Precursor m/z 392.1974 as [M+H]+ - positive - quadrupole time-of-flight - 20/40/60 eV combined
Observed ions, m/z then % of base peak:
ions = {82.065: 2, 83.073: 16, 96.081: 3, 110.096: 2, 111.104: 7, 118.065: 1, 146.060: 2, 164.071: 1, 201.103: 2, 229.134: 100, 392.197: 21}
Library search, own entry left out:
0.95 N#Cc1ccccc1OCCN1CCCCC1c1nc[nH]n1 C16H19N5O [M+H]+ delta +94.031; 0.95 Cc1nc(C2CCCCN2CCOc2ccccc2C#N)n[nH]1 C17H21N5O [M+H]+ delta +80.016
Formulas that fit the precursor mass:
C23H25N3O3 (+1.4 ppm), C18H31F2N3S2 (-6.7 ppm), C14H28F3N3O6 (-7.4 ppm), C11H22F5N9O (+8.6 ppm), C13H28F3N5O3S (+9.3 ppm); 80 CHNOPSFCl formulas within 10 ppm
What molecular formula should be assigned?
C23H25N3O3
Which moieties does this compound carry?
amide, tertiary amine, nitrile, benzene ring, piperidine
What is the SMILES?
N#Cc1cccc(OCCN2CCCCC2C(=O)Nc2ccc3c(c2)CCO3)c1
